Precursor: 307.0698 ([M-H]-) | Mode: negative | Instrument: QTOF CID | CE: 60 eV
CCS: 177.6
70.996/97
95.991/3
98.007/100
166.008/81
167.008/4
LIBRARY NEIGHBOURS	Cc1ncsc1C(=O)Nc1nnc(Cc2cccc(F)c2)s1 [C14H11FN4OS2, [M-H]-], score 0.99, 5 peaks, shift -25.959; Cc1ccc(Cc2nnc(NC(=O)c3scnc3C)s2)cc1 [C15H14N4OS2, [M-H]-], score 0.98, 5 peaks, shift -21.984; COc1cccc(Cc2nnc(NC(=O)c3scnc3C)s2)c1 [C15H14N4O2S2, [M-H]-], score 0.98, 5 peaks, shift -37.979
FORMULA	C13H16N4OS2
FRAGMENTS	166.008 C6H4N3OS-, 98.007 C4H4NS-
SMILES	Cc1ncsc1C(=O)Nc1nnc(CC2CCCC2)s1
